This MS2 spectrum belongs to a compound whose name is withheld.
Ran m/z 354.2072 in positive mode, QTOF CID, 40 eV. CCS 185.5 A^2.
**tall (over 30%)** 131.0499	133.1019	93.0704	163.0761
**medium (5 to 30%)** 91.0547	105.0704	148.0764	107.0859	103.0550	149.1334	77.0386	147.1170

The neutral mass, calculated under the [M+H-H2O]+ assumption, is 354.2072 + 17.0033 = 371.2105 Da.
Candidates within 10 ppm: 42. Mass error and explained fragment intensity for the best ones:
C15H29N7O2S +0.4 ppm, 100%
C19H30FNO5 -0.8 ppm, 100%
C22H29NO4 +2.2 ppm, 100%
C17H30ClN5O2 +4.5 ppm, 100%
Coverage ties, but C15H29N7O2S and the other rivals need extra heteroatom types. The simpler C22H29NO4 is right (+2.2 ppm; RDBE 9).
Given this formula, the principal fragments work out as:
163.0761 C10H11O2+, loss of C12H17NO
148.0764 C9H10NO+, loss of C13H18O2
133.1019 C10H13+, loss of C12H15NO3
131.0499 C9H7O+, loss of C13H21NO2
105.0704 C8H9+, loss of C14H19NO3
93.0704 C7H9+, loss of C15H19NO3
91.0547 C7H7+, loss of C15H21NO3; benzyl/tropylium
The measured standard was methyl 4-{2-[2-(3-hydroxyadamantan-1-yl)acetamido]ethyl}benzoate (C22H29NO4), SMILES COC(=O)c1ccc(CCNC(=O)CC23CC4CC(CC(O)(C4)C2)C3)cc1.
No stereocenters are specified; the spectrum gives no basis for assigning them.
